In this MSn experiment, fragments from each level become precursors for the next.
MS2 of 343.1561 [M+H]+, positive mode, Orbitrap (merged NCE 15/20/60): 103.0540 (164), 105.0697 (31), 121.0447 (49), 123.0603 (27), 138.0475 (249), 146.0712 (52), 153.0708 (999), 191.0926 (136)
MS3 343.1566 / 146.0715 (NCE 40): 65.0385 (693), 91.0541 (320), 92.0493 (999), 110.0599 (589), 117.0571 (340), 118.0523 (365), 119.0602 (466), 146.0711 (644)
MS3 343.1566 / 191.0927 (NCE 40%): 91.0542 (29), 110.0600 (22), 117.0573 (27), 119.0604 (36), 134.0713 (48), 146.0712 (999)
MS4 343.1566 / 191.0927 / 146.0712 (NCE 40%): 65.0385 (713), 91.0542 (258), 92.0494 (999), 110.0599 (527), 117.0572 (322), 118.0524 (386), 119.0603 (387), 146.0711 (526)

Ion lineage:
C18H20FN4O2+, minus C10H12FNO2 gives C8H8N3+
C18H20FN4O2+, minus C9H9FO gives C9H11N4O+, minus CH3NO gives C8H8N3+
1. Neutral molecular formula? C18H19FN4O2
2. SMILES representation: c1cc(C(C)NC(=O)Cn2nc(C)c3cccnc32)cc(F)c1OC
